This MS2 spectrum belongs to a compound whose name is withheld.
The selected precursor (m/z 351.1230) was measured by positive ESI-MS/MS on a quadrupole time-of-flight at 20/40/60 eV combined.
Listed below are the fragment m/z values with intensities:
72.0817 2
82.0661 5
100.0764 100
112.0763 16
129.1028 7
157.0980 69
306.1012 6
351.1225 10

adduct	[M+H]+
formula	C16H19ClN4O3
smiles	CC1OCCN(CCc2nc(-c3cccc(Cl)c3)no2)C1C(N)=O
